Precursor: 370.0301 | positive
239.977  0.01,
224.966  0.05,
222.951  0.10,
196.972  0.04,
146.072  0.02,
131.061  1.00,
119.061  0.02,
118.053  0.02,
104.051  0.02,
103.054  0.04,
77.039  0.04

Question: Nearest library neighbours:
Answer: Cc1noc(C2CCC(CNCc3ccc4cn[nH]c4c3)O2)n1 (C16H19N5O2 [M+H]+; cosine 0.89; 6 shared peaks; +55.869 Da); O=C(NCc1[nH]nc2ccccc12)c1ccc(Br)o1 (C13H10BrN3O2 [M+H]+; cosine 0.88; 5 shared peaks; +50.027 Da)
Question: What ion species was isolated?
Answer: [M+H]+
Question: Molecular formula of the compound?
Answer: C16H12BrN5O
Question: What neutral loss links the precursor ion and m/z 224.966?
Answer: C8H7N3
Question: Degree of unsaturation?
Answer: 13
Question: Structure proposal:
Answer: O=C(NCc1ccc2c[nH]nc2c1)c1c[nH]c2ncc(Br)cc12
Question: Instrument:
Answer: Bruker timsTOF Pro 2
Question: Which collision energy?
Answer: 40 eV
Question: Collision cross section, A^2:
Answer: 190.9
